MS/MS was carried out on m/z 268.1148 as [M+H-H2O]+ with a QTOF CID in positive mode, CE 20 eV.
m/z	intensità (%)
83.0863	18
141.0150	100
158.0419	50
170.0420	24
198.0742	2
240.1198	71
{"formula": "C14H17F2NO3", "groups": "carboxylic acid; amide; benzene ring; aryl fluoride", "smiles": "OC(=O)C(CC)(CC)CNC(=O)c1cc(F)cc(F)c1", "name": "2-{[(3,5-difluorophenyl)formamido]methyl}-2-ethylbutanoic acid"}
